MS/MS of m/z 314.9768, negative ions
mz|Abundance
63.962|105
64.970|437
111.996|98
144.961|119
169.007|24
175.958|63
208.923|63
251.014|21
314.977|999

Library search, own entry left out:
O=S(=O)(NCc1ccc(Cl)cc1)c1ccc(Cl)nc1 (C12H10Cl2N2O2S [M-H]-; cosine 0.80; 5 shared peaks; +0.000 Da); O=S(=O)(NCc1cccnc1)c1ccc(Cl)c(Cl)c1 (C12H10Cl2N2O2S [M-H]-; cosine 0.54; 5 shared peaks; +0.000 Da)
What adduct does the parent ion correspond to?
[M-H]-
Give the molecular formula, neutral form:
C12H10Cl2N2O2S
Precursor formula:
C12H9Cl2N2O2S-
Structure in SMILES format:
O=S(=O)(NCc1ccncc1)c1cc(Cl)ccc1Cl
Instrument:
Orbitrap ID-X
Which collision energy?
NCE 20/30/45/60 merged
